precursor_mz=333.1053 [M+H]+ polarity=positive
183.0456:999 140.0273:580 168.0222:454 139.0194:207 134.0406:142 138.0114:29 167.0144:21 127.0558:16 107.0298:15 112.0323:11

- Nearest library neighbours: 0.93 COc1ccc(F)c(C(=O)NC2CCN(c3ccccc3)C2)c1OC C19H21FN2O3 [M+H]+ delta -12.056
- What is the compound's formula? C17H14F2N2O3
- SMILES: COc1ccc(F)c(C(=O)NCc2cc(C#N)ccc2F)c1OC
- Which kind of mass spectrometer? Bruker timsTOF Pro 2
- Which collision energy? 40 eV
- Collision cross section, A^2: 176.8
